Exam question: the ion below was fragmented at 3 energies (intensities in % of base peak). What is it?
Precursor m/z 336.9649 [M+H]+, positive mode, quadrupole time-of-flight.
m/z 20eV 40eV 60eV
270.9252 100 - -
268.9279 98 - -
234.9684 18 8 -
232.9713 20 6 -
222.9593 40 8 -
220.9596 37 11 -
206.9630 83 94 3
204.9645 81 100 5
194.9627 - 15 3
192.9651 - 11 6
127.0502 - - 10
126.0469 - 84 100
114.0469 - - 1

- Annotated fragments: 268.9279 C10H6BrO2S+; 204.9645 C10H6Br+; 126.0469 C10H6+
- Deduce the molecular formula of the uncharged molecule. C13H9BrN2O2S
- What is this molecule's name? 1-[(4-bromonaphthalen-1-yl)sulfonyl]-1H-pyrazole
- What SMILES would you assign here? c1cc(S(=O)(=O)n2cccn2)c2ccccc2c1Br
